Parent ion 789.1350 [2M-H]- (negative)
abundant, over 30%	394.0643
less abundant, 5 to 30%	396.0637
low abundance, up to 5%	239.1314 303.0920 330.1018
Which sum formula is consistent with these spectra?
C15H17N5O4S2
Instrument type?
Bruker timsTOF Pro 2
Energy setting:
40 eV
Collision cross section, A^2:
269.5
